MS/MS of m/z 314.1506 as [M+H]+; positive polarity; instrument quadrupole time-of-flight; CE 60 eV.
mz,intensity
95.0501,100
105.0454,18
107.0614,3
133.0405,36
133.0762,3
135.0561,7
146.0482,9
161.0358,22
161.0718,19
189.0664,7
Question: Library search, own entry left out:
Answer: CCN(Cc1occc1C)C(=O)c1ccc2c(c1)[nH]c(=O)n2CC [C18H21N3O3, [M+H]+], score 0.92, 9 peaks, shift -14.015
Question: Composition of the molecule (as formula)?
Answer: C17H19N3O3
Question: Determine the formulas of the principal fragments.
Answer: 161.0358 C8H5N2O2+, 133.0405 C7H5N2O+, 95.0501 C6H7O+
Question: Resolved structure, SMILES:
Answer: CN(Cc1ccc(C)o1)C(=O)c1ccc2c(c1)[nH]c(=O)n2CC
